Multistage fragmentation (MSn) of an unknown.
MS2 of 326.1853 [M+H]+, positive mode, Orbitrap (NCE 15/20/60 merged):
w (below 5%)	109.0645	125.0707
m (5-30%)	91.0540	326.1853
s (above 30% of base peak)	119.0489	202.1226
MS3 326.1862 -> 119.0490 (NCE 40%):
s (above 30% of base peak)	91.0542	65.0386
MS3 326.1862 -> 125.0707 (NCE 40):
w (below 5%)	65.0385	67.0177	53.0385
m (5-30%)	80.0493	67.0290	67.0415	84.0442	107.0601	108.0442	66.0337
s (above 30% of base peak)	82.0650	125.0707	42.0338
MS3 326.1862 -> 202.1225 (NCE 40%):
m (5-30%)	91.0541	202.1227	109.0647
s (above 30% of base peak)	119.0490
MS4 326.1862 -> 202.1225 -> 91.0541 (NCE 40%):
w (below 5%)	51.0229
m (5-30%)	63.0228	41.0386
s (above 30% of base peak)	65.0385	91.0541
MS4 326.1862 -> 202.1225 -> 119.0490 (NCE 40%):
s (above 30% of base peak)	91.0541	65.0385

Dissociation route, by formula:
C19H24N3O2+ -(C11H17N3O)-> C8H7O+
C19H24N3O2+ -(C13H15NO)-> C6H9N2O+
C19H24N3O2+ -(C6H8N2O)-> C13H16NO+ -(C6H9NO)-> C7H7+
C19H24N3O2+ -(C6H8N2O)-> C13H16NO+ -(C5H9N)-> C8H7O+
- What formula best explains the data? C19H23N3O2
- Predicted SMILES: c1c(C)nc(OC2CCCN(C(=O)c3ccccc3C)C2)nc1C
